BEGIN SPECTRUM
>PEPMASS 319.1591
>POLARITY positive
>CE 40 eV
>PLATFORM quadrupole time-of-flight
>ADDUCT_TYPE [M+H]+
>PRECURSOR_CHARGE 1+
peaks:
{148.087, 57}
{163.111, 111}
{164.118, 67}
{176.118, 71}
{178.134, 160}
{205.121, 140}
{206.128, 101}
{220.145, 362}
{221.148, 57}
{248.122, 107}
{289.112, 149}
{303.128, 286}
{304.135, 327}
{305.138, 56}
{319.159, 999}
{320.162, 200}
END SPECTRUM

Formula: C16H22N4OS
Smiles: Cc1csc(C2CN(c3cc(C(C)(C)C)ncn3)CCO2)n1
Name: 4-(6-tert-butylpyrimidin-4-yl)-2-(4-methyl-1,3-thiazol-2-yl)morpholine
